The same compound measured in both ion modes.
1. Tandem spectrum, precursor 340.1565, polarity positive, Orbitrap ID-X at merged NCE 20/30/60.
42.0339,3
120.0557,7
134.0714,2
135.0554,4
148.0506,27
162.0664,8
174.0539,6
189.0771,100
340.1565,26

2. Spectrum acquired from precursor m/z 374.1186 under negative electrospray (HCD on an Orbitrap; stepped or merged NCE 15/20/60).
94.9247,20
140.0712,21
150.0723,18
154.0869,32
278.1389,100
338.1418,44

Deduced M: 339.1492 from 340.1565 as [M+H]+; 339.1492 from 374.1186 as [M+Cl]-.
Formula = C18H18FN5O
Fragments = from the [M+Cl]- precursor, 338.1418 C18H17FN5O-; 150.0723 C9H9FN-
Smiles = Cn1cc(-c2nn(C)cc2C(=O)Nc2ccc(F)c(C3CC3)c2)cn1
